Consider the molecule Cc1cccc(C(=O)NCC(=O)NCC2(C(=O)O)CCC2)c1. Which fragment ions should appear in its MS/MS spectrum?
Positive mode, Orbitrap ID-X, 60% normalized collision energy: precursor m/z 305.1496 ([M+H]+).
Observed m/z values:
55.054,12; 65.038,3; 67.054,6; 83.049,4; 84.080,9; 91.054,29; 109.064,36; 119.049,100
